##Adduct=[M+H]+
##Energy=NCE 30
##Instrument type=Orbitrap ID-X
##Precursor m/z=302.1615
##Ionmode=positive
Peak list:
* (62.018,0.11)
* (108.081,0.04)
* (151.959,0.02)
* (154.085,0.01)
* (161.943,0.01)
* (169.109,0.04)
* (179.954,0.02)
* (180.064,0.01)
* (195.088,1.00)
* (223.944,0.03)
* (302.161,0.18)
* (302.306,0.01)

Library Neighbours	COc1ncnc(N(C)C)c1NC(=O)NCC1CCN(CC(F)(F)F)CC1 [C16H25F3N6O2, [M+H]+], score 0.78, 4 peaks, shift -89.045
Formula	C15H19N5O2
Smiles	COc1ncc(NC(=O)Nc2cccc(C)c2)c(N(C)C)n1
